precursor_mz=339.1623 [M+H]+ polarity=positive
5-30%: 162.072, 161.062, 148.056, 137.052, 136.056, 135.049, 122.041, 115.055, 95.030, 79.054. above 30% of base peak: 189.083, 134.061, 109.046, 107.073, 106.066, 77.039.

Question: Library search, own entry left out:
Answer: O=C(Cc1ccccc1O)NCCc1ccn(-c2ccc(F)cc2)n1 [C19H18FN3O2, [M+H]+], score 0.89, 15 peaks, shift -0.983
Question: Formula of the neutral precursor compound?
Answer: C19H19FN4O
Question: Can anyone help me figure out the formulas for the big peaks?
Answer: 189.083 C11H10FN2+; 134.061 C8H8NO+; 109.046 C7H6F+; 95.030 C6H4F+; 79.054 C6H7+; 77.039 C6H5+
Question: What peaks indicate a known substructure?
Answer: 109.046 = fluorobenzyl; 77.039 = phenyl
Question: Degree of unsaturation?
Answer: 12
Question: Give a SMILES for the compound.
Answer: Cc1ccc(CC(=O)NCCc2ccn(-c3ccc(F)cc3)n2)cn1
Question: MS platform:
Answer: Bruker timsTOF Pro 2
Question: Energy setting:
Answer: 60 eV
Question: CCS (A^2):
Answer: 174.2
